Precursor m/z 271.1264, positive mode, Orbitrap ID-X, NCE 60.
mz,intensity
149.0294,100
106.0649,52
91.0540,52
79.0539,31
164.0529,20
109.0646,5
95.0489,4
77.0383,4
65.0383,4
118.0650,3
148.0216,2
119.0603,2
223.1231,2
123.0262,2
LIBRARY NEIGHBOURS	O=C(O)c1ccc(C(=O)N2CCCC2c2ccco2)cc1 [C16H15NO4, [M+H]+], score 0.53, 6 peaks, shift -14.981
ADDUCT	[M+H]+
NEUTRAL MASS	270.1191
FORMULA	C16H18N2S
FRAGMENTS	164.0529 C9H10NS+; 149.0294 C8H7NS+; 106.0649 C7H8N+; 91.0540 C7H7+; 79.0539 C6H7+; 77.0383 C6H5+
SMILES	CSC(=Nc1ccc(C)cc1)Nc1ccc(C)cc1
